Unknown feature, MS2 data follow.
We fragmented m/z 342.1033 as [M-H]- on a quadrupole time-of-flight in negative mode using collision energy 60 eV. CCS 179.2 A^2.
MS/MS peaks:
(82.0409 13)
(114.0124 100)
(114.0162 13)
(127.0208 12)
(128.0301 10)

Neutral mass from [M-H]-: 342.1033 + 1.0073 = 343.1106 Da.
70 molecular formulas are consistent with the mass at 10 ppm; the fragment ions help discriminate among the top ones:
C10H16F3N5O5 +0.7 ppm, 100%
C16H17N5O2S +0.8 ppm, 100%
C11H20F3N5S2 -1.9 ppm, 100%
C10H23Cl2N7S -2.0 ppm, 100%
In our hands C16H17N5O2S and C10H16F3N5O5 covered the product ions equally; we went with C16H17N5O2S (+0.8 ppm, RDBE 11).
Peak-by-peak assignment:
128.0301 C4H6N3S-, loss of C12H10N2O2
114.0124 C3H4N3S-, loss of C13H12N2O2
82.0409 C3H4N3-, loss of C13H12N2O2S
Portions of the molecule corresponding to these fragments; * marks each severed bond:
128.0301 *Cn1c(C)nnc1S*
114.0124 *Sc1nnc(C)n1*
82.0409 *c1nnc(C)n1*
Confirmed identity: 2-(3-methyl-5-{[1-(5-phenyl-1,3-oxazol-2-yl)ethyl]sulfanyl}-4H-1,2,4-triazol-4-yl)acetamide, C16H17N5O2S, c1(SC(C)c2ncc(-c3ccccc3)o2)nnc(C)n1CC(N)=O
